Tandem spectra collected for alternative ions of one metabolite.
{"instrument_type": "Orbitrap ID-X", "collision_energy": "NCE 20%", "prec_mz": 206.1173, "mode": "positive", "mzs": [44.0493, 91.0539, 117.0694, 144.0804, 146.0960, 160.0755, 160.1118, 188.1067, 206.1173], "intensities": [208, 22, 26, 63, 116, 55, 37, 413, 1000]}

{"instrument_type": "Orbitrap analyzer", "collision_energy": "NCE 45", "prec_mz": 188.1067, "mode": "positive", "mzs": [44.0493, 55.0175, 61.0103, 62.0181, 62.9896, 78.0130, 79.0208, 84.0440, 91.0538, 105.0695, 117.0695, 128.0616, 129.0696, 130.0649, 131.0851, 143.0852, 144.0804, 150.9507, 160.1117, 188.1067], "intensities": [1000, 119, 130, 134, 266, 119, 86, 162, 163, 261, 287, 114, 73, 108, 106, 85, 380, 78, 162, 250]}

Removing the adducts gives 205.1100 from 206.1173 as [M+H]+; 205.1100 from 188.1067 as [M+H-H2O]+.
Empirical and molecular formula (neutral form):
C12H15NO2
Label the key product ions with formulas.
from the [M+H-H2O]+ precursor, 144.0804 C10H10N+; 117.0695 C9H9+; 105.0695 C8H9+; 91.0538 C7H7+; 44.0493 C2H6N+
Structure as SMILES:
C(=O)(O)C1CNCC(c2ccccc2)C1
